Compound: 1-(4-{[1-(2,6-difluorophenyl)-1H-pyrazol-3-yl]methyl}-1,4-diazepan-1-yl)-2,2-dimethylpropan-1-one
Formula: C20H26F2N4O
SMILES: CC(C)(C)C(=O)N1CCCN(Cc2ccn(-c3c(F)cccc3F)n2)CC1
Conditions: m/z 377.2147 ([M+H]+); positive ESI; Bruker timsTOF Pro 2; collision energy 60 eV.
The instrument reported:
• 193.0581; 100 <C10H7F2N2+>
• 140.0317; 43
• 153.0396; 38
• 166.0474; 17
• 173.0518; 13
• 120.0255; 8
• 98.0846; 7 <C5H10N2+>
• 164.0310; 5 <C9H4F2N+>
Ion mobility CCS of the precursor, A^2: 184.4
